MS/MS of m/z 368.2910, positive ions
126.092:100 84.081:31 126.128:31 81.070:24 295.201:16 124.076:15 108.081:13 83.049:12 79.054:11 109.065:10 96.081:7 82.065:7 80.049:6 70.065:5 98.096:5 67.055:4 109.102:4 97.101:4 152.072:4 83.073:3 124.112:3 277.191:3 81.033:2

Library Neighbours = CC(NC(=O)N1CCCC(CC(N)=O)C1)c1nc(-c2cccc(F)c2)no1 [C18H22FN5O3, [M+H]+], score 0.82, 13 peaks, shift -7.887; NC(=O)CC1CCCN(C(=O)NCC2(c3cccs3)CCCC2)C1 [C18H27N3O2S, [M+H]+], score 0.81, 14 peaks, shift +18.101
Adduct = [M+H]+
Neutral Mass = 367.2835
Formula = C20H37N3O3
Precursor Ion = C20H38N3O3+
Smiles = CCCC1(O)CCN(C(=O)CC2CCCN(C(=O)NCC(C)C)C2)CC1
Instrument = Bruker timsTOF Pro 2
Collision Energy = 60 eV
Ccs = 199.2
